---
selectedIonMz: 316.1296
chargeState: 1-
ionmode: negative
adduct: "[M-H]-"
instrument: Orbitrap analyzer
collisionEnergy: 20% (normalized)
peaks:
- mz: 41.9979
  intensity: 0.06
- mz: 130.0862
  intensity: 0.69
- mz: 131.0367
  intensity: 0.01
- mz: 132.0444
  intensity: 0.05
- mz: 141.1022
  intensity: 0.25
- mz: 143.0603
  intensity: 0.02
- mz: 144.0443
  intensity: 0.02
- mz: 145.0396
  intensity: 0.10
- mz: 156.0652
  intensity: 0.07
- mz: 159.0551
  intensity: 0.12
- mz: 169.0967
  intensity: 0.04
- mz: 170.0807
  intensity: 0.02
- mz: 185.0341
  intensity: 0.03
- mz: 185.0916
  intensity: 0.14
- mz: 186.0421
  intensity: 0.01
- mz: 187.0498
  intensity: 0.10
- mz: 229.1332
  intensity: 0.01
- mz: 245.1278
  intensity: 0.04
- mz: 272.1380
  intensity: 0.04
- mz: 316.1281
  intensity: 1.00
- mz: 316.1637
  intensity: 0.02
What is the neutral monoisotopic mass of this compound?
317.1376
So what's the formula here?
C16H19N3O4
Any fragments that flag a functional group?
41.9979 = cyanate
Detected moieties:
carboxylic acid, amide, benzene ring
What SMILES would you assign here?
CC(C)CC(NC(=O)Cn1ncc2ccccc2c1=O)C(=O)O
